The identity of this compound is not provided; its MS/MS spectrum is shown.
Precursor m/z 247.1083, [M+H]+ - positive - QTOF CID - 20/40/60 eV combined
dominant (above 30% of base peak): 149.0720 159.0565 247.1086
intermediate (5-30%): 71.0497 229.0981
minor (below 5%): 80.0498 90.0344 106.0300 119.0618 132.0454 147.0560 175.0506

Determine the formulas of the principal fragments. 229.0981 C13H13N2O2+; 175.0506 C9H7N2O2+; 159.0565 C9H7N2O+; 149.0720 C8H9N2O+; 71.0497 C4H7O+. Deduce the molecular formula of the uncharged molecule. C13H14N2O3. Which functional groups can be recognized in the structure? amide, benzene ring. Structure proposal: Cc1nc2c(NC(=O)C3CCCO3)cccc2o1.
